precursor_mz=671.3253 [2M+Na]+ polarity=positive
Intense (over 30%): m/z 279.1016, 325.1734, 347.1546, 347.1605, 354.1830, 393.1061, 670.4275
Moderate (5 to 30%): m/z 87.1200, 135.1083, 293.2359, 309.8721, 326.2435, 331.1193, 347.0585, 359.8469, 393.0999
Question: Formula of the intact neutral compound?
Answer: C16H24N2O5
Question: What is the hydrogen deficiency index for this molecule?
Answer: 6
Question: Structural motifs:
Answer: amide; methoxy; morpholine
Question: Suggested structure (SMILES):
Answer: C(=O)(c1cc(COC)on1)N1CC(C)(C)OC2(CCCOC2)C1
Question: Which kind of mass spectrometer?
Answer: Bruker timsTOF Pro 2
Question: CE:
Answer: 20 eV
Question: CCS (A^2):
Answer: 246.7
